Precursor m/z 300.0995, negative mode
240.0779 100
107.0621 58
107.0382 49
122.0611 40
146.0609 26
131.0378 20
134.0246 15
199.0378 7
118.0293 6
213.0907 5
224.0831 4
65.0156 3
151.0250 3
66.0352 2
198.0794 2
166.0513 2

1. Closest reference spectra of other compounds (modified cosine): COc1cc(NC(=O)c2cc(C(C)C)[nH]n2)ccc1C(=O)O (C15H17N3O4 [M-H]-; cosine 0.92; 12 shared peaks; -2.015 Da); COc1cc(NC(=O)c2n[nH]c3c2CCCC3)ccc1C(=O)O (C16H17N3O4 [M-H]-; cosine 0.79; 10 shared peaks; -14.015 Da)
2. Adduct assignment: [M-H]-
3. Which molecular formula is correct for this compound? C15H15N3O4
4. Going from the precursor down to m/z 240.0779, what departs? C2H4O2
5. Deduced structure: O=C(Nc1ccc(C(=O)O)c(OC)c1)c1cc(C2CC2)[nH]n1
6. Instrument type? Bruker timsTOF Pro 2
7. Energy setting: 40 eV
8. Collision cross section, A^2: 175.2
